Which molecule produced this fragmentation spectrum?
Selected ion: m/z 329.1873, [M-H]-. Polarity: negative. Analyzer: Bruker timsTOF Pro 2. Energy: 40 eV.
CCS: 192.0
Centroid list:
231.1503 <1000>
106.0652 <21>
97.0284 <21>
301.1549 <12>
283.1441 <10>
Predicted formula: C19H26N2O3. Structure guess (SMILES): Cc1cc(C(=O)N2CCC(C)CC2)ccc1NC(=O)C1(O)CCC1.
